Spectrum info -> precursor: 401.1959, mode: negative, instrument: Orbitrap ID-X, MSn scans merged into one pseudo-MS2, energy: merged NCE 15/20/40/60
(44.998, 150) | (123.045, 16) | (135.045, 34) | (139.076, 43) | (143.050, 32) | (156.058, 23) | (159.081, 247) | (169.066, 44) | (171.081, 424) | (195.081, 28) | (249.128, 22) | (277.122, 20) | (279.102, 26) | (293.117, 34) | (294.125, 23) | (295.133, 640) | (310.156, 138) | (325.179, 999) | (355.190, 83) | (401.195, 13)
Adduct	[M+HCOO]-
Formula	C22H28O4
Neutral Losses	CH2O2 (formic acid from the adduct) to 355.190
Smiles	CC1CC2C3CCC4=CC(=O)C=CC4(C)C3=CCC2(C)C1(O)C(=O)CO
Name	vamorolone
